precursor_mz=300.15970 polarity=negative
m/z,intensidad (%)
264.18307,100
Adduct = [M+Cl]-
Formula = C13H23N5O
Fragments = 264.18307 C13H22N5O-
Groups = amide
Smiles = CC(CN(C)C(=O)C1CCCC1(C)C)c1nn[nH]n1
Instrument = Orbitrap ID-X
Collision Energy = NCE 15
